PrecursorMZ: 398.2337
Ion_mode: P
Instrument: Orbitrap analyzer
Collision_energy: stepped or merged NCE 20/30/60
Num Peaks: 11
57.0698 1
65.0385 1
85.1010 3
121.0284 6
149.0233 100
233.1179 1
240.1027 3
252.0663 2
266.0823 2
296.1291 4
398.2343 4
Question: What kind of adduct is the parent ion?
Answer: [M+H]+
Question: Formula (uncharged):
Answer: C24H31NO4
Question: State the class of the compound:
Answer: Benzenoids > Benzene and substituted derivatives > Benzophenones
Question: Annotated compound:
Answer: Diethylamino hydroxybenzoyl hexyl benzoate
Question: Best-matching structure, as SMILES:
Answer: CCCCCCOC(=O)c1ccccc1C(=O)c1ccc(N(CC)CC)cc1O
